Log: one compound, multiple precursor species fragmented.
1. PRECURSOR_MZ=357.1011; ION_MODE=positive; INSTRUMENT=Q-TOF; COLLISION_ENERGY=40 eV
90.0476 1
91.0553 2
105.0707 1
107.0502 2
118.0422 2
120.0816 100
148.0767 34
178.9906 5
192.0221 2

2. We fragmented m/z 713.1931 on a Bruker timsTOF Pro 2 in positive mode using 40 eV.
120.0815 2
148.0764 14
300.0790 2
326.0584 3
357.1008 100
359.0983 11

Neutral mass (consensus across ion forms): 356.0938 from 357.1011 as [M+H]+; 356.0929 from 713.1931 as [2M+H]+
formula: C19H17ClN2O3
fragments: from the [M+H]+ precursor, 178.9906 C9H4ClO2+; 148.0767 C9H10NO+; 120.0816 C8H10N+
smiles: CNC(=O)c1ccc(CN(C)C(=O)c2cc3cc(Cl)ccc3o2)cc1
